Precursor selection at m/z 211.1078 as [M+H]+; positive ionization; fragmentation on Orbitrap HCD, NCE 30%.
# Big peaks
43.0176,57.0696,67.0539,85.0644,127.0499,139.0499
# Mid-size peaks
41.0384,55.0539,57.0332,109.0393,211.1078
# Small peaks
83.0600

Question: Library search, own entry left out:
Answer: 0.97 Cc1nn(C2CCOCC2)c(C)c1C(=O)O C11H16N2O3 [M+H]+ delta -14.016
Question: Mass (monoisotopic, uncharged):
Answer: 210.1004
Question: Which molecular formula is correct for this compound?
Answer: C10H14N2O3
Question: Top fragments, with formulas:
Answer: 127.0499 C5H7N2O2+; 67.0539 C5H7+; 57.0696 C4H9+
Question: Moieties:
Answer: carboxylic acid, pyrazole
Question: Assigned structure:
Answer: Cc1c(C(=O)O)cnn1C1CCOCC1
